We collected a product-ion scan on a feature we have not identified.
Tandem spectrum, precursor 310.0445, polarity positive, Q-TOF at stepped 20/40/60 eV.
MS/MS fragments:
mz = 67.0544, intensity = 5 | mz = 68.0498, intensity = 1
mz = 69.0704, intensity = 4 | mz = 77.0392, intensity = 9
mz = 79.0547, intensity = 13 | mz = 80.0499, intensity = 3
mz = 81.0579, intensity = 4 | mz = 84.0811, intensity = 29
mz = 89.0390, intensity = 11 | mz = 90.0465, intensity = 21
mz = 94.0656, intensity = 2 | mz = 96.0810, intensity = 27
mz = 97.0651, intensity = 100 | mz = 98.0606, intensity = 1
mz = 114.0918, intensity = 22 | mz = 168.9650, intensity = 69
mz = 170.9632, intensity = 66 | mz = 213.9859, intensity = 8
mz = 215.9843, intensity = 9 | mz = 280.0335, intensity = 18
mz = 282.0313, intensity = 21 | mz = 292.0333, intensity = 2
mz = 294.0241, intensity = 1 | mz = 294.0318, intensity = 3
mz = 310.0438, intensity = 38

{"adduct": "[M+H-H2O]+", "neutral_mass": "327.0470", "diagnostic_ions": "77.0392 = phenyl", "formula": "C14H18BrNO3", "smiles": "O=C(Cc1ccc(Br)cc1)NCC1(O)CCOCC1"}
